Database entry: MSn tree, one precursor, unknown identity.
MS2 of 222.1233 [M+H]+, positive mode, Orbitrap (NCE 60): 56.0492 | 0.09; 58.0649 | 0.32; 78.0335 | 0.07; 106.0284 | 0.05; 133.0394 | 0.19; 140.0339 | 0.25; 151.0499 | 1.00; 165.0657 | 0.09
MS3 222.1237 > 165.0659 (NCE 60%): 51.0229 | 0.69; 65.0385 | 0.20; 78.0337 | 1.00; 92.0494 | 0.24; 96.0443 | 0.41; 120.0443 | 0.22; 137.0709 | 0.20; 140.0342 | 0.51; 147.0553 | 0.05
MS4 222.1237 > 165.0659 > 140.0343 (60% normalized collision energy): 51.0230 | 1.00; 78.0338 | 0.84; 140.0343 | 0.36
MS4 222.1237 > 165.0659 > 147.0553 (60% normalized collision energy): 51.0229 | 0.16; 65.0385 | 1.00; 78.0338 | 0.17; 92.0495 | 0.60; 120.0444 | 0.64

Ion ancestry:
C11H16N3O2+ -(C3H7N)-> C8H9N2O2+ -(H2O)-> C8H7N2O+
1. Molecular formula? C11H15N3O2
2. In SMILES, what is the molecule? O=C(O)c1ccc(N2CCCNCC2)nc1
